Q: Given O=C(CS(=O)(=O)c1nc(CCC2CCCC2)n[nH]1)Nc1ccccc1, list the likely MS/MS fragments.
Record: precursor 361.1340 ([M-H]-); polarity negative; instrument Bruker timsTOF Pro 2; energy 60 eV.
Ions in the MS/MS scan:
strong (>30%): 66.0105 242.0975
medium (5-30%): 78.9859 105.0346 117.0456 159.0104 188.1190
weak (<5%): 63.9635 108.0551 164.1174 172.0753 255.1631
CCS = 188.5
